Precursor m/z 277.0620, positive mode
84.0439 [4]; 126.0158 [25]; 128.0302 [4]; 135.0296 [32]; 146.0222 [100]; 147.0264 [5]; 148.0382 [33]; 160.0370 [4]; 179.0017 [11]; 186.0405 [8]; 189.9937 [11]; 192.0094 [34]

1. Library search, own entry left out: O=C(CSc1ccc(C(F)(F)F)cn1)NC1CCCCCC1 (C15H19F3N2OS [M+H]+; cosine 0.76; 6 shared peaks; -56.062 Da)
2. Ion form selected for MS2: [M+H-H2O]+
3. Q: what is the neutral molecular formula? C11H13F3N2O2S
4. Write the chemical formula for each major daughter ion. 192.0094 C7H5F3NS+; 148.0382 C6H5F3N+; 146.0222 C6H3F3N+
5. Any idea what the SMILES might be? CC(CO)NC(=O)CSc1ccc(C(F)(F)F)cn1
6. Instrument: Bruker timsTOF Pro 2
7. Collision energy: 60 eV
8. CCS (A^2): 153.9
